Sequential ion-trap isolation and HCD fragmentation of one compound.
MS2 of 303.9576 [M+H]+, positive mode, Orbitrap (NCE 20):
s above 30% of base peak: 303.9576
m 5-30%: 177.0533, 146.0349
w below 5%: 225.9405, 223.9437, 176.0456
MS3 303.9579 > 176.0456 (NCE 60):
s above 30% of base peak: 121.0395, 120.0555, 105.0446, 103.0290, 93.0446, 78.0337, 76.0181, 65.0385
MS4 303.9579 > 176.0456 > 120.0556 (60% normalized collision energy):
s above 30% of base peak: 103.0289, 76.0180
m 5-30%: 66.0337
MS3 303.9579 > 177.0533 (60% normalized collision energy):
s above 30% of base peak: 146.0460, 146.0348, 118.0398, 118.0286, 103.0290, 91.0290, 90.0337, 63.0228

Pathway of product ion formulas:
C8H7IN3O2+ -(HI)-> C8H6N3O2+ -(C2O2)-> C6H6N3+
C8H7IN3O2+ -(I)-> C8H7N3O2+
Q: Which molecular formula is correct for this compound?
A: C8H6IN3O2
Q: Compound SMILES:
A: COC(=O)c1cnc2n[nH]c(I)c2c1
Q: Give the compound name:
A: METHYL 3-IODO-1H-PYRAZOLO[3,4-B]PYRIDINE-5-CARBOXYLATE
